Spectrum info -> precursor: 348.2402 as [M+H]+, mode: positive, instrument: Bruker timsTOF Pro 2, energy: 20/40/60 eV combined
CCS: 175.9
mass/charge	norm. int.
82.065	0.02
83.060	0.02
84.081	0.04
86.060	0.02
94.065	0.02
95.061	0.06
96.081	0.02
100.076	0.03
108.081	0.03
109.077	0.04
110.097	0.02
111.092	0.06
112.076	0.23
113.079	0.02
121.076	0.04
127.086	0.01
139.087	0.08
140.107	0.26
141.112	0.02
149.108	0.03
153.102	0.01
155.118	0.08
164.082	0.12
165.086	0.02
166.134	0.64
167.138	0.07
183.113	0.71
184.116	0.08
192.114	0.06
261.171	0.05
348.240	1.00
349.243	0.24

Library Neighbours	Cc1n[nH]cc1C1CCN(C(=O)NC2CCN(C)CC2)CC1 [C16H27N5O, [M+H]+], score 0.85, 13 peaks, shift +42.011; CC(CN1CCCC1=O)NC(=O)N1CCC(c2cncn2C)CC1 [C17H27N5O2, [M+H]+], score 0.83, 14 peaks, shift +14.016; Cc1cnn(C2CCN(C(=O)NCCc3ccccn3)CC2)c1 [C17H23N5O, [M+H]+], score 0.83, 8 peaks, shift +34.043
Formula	C18H29N5O2
Fragments	183.113 C9H15N2O2+, 166.134 C9H16N3+, 140.107 C8H14NO+
Smiles	Cn1cncc1C1CCN(C(=O)NCC2(N3CCOCC3)CC2)CC1
